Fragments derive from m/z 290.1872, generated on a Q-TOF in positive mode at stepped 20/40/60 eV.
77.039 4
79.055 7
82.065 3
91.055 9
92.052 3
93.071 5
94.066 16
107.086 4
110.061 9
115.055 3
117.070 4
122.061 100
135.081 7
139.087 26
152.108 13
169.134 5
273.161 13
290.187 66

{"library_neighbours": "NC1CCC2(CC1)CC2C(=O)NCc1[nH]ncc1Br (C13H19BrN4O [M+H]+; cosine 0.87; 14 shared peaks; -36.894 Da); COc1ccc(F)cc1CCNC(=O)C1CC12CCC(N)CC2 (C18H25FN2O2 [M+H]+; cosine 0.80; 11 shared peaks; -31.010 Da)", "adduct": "[M+H]+", "candidate_formulas": "C9H23N9S (+0.7 ppm), C16H23N3O2 (+3.1 ppm), C11H24ClN7 (+6.1 ppm), C11H23F4N3O (+7.6 ppm), C13H27N3O2S (-8.6 ppm); 10 CHNOPSFCl formulas within 10 ppm", "formula": "C16H23N3O2", "smiles": "c1(CNC(=O)C2CC23CCC(N)CC3)cc(C)c[nH]c1=O", "name": "6-amino-N-[(5-methyl-2-oxo-1,2-dihydropyridin-3-yl)methyl]spiro[2.5]octane-1-carboxamide"}
